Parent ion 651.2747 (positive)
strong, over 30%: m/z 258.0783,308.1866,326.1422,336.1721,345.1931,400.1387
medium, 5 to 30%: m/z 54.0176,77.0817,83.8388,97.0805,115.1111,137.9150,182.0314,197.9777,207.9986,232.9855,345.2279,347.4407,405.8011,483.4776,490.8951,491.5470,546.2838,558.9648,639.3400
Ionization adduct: [2M+H]+. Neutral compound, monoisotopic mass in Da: 325.1348. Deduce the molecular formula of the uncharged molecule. C16H23NO4S. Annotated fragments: 326.1422 C16H24NO4S+, 258.0783 C11H16NO4S+. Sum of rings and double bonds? 6. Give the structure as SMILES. O=S(=O)(CCO)c1ccc(CNC2COC3(CCC3)C2)cc1. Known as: 2-{4-[({5-oxaspiro[3.4]octan-7-yl}amino)methyl]benzenesulfonyl}ethan-1-ol. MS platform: Bruker timsTOF Pro 2. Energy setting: 40 eV. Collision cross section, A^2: 237.8.
